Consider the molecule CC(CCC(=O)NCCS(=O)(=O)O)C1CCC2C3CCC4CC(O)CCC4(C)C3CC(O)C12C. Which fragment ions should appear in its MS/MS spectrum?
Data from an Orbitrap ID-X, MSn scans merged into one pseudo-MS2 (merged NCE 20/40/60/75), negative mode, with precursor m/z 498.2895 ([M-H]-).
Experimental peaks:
79.957 100 O3S-
80.965 4 HO3S-
106.980 19 C2H3O3S-
124.007 56 C2H6NO3S-
498.288 6 C26H44NO6S-
